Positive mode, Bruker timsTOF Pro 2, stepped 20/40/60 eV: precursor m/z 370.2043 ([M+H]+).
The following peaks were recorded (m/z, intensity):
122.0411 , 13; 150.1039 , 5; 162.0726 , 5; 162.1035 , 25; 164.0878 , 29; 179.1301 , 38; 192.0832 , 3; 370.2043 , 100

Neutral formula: C20H24FN5O. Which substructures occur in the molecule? amide, aniline nitrogen, benzene ring, pyrrolidine, aryl fluoride. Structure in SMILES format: O=C(NCc1nnc(C2CC2)n1C1CC1)C1CCN(c2ccccc2F)C1.
